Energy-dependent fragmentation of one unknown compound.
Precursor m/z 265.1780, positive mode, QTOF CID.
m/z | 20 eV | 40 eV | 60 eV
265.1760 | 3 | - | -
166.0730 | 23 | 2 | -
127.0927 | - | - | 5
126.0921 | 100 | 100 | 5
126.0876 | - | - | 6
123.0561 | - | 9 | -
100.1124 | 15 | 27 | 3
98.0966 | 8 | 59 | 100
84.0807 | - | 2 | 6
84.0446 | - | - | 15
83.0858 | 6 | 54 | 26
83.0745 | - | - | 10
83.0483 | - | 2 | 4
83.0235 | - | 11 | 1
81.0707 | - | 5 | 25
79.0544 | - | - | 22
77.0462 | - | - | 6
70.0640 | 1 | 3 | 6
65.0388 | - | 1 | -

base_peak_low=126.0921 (C7H12NO+); base_peak_high=98.0966 (C6H12N+)
Adduct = [M+H]+
Formula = C12H20N6O
Smiles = CCC1CCCN1C(=O)NCc1nnnn1C1CC1
